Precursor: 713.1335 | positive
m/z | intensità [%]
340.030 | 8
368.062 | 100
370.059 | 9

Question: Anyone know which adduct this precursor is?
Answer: [2M+Na]+
Question: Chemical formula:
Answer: C15H15N5OS2
Question: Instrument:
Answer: Bruker timsTOF Pro 2
Question: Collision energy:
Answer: stepped 20/40/60 eV
Question: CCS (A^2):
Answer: 245.4
